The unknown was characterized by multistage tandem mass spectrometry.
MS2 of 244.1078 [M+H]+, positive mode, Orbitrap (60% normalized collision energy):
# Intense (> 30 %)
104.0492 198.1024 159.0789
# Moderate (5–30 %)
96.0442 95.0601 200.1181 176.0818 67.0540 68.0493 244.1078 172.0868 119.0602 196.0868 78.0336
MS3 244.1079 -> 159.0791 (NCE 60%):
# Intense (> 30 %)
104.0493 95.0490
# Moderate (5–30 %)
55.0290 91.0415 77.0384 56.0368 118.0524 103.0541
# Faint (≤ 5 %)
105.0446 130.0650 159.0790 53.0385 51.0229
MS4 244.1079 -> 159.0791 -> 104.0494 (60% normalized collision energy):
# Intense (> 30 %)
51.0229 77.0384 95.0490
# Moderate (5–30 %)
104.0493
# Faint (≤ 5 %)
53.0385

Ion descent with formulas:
C13H14N3O2+ -(C4H5O2)-> C9H9N3+
{"formula": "C13H13N3O2", "smiles": "O=C(O)C1CCc2nnc(-c3ccccc3)n2C1", "name": "3-phenyl-5H,6H,7H,8H-[1,2,4]triazolo[4,3-a]pyridine-6-carboxylic acid"}
